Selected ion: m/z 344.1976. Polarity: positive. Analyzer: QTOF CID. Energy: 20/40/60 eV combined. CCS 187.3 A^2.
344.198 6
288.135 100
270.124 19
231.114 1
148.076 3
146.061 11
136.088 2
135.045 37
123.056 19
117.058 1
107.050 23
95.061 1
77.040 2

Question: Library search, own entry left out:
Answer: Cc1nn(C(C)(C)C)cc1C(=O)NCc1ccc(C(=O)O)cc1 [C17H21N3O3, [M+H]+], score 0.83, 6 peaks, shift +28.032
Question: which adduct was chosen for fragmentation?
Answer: [M+H]+
Question: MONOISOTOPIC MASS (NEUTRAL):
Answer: 343.1896
Question: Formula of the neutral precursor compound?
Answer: C19H25N3O3
Question: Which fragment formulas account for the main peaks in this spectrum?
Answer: 288.135 C15H18N3O3+, 270.124 C15H16N3O2+, 146.061 C9H8NO+, 135.045 C8H7O2+, 123.056 C6H7N2O+, 107.050 C7H7O+
Question: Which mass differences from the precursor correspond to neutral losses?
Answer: C4H8 (butene) to 288.135
Question: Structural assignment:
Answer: CCc1c(C(=O)N(C)Cc2ccc(C(=O)O)cc2)cnn1C(C)(C)C
